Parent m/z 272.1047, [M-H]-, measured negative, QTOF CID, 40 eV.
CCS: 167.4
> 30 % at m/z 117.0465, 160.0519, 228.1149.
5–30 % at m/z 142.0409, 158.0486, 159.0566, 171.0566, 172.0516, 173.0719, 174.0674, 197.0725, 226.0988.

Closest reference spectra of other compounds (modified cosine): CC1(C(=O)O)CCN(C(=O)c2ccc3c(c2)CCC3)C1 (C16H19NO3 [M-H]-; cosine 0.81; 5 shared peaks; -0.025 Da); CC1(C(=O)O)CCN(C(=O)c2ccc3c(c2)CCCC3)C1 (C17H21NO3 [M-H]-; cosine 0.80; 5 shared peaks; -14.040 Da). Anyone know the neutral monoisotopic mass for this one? 273.1113. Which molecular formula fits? C14H15N3O3. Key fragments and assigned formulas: 228.1149 C13H14N3O-; 160.0519 C8H6N3O-; 117.0465 C7H5N2-. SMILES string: O=C(O)C1CCN(c2nc3ccccc3c(=O)[nH]2)CC1.
